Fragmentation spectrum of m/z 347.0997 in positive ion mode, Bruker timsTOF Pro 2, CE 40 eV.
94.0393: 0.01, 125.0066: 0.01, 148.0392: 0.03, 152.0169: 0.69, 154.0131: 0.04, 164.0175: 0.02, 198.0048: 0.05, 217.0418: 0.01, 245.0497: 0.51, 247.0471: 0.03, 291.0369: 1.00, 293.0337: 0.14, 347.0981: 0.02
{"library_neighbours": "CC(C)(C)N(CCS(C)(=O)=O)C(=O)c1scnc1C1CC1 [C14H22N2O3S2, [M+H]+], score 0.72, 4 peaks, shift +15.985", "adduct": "[M+H]+", "candidate_formulas": "C16H18N4OS2 (+0.6 ppm), C11H10F4N8O (+3.0 ppm), C20H17ClF2O (-3.4 ppm), C24H11FN2 (+5.2 ppm), C12H24ClO7P (-6.9 ppm); 98 CHNOPSFCl formulas within 10 ppm", "formula": "C16H18N4OS2", "precursor_ion": "C16H19N4OS2+", "fragments": "291.0369 C12H11N4OS2+; 245.0497 C11H9N4OS+", "neutral_losses": "C4H8 (butene) to 291.0369", "rdbe": "10", "name": "5-(1-tert-butyl-1H-pyrazol-4-yl)-8,11-dithia-4,6-diazatricyclo[7.4.0.0,2,7]trideca-1(9),2(7),5-trien-3-one", "smiles": "CC(C)(C)n1cc(-c2nc3sc4c(c3c(=O)[nH]2)CCSC4)cn1"}
